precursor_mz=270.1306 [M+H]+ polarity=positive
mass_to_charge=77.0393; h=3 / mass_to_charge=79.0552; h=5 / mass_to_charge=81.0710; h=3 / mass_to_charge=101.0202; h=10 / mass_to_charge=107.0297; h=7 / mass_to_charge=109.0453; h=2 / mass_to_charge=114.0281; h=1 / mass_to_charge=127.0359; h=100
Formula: C14H17F2NO2
Fragments: 127.0359 C7H5F2+, 107.0297 C7H4F+, 81.0710 C6H9+
Diagnostic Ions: 109.0453 = fluorobenzyl
Name: N-(2-cyclopropyl-1-hydroxypropan-2-yl)-2-(2,3-difluorophenyl)acetamide
Smiles: CC(CO)(NC(=O)Cc1cccc(F)c1F)C1CC1
Instrument: Bruker timsTOF Pro 2
Collision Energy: 60 eV
Ccs: 155.6
